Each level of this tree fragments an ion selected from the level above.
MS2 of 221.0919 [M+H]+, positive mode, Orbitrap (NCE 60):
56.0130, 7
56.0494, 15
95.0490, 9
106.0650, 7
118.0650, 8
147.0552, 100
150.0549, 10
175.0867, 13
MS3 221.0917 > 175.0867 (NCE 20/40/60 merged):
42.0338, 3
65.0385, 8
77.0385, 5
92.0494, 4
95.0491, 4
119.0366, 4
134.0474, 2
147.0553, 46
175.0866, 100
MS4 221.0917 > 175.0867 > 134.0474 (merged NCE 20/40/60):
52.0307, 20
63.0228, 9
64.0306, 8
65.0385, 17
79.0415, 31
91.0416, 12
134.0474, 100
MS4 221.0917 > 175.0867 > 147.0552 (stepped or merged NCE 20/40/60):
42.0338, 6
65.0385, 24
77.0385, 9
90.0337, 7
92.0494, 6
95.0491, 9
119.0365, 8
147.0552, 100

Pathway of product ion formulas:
C11H13N2O3+ -(CH2O2)-> C10H11N2O+ -(C3H5)-> C7H6N2O+
C11H13N2O3+ -(CH2O2)-> C10H11N2O+ -(C2H4)-> C8H7N2O+
FORMULA	C11H12N2O3
SMILES	O=C(O)c1cccc(N2CCCNC2=O)c1
